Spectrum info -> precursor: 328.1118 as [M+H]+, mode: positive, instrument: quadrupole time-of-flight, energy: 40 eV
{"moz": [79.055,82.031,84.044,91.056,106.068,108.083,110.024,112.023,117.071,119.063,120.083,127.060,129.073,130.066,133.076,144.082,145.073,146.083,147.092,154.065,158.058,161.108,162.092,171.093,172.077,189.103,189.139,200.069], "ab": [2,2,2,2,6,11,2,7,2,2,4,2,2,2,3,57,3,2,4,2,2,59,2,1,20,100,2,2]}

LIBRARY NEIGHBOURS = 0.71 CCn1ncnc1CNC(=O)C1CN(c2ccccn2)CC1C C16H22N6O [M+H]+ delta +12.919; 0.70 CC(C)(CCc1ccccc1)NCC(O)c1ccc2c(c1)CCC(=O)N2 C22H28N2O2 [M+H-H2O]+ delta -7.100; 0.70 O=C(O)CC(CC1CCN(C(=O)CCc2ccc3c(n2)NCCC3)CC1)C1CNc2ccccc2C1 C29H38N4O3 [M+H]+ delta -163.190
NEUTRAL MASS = 327.1041
FORMULA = C17H17N3O2S
PRECURSOR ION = C17H18N3O2S+
SMILES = O=C1CCC(C(=O)Nc2cccc(CSc3ccccn3)c2)N1
